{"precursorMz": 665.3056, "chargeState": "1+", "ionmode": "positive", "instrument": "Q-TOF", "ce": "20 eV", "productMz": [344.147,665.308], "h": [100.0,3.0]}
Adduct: [2M+Na]+
Formula: C17H23NO5
Fragments: 344.147 C17H23NNaO5+
Rdbe: 7
